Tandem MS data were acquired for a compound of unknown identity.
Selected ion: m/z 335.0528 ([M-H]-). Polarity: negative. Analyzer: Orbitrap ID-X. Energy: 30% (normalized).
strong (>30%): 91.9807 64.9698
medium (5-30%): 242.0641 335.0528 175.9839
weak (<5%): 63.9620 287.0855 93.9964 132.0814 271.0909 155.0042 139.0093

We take [M-H]-, so the intact neutral weighs 335.0528 + 1.0073 = 336.0601 Da.
Only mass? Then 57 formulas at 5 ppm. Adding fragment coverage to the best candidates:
C15H16N2O3S2 -0.5 ppm, 100%
C7H18ClFN6O2S2 -1.3 ppm, 100%
C12H14F2N2O5S +2.8 ppm, 97%
C8H22ClN4O2PS2 -2.8 ppm, 100%
Tie-break: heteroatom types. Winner C15H16N2O3S2 (-0.5 ppm, RDBE 9); runner-up C7H18ClFN6O2S2 needs more element kinds.
So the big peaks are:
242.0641 C14H12NOS-, loss of CH3NO2S
175.9839 C5H6NO2S2-, loss of C10H9NO
91.9807 CH2NO2S-, loss of C14H13NOS
64.9698 HO2S-, loss of C15H14N2OS
63.9620 O2S-, loss of C15H15N2OS
Fragment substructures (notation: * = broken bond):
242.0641 *c1csc(C(=O)N2CCc3cccc(C)c32)c1
175.9839 *c1cc(S(=O)(=O)NC)cs1
91.9807 *S(=O)(=O)NC
Assigned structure CNS(=O)(=O)c1csc(C(=O)N2CCc3cccc(C)c32)c1; molecular formula C15H16N2O3S2.
Other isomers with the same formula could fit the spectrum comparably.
